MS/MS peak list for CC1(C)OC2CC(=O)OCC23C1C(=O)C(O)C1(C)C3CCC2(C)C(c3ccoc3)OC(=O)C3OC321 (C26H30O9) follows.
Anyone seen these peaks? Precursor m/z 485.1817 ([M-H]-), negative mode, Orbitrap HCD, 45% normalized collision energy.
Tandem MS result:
strong (>30%): 123.0445 [C7H7O2-]
medium (5-30%): 59.0133 [C2H3O2-] 65.0391 [C5H5-] 95.0496 [C6H7O-] 105.0340 [C7H5O-] 109.0653 [C7H9O-] 111.0445 [C6H7O2-] 137.0601 [C8H9O2-] 163.0756 [C10H11O2-] 166.0263 [C8H6O4-] 213.1276 [C15H17O-] 231.1380 [C15H19O2-] 241.1225 [C16H17O2-] 259.1329 [C16H19O3-] 307.1328 [C20H19O3-] 347.1277 [C22H19O4-]
